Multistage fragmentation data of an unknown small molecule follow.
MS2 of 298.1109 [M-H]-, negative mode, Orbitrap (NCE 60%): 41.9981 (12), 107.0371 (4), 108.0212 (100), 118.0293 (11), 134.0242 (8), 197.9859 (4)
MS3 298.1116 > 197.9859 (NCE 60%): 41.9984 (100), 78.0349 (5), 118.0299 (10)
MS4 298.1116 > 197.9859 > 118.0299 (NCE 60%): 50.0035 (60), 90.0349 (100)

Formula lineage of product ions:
C14H20NO4S- -(C7H16)-> C7H4NO4S-
Which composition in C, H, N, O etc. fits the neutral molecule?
C14H21NO4S
SMILES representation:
CCOc1ccc(S(=O)(=O)NC(=O)CC(C)(C)C)cc1
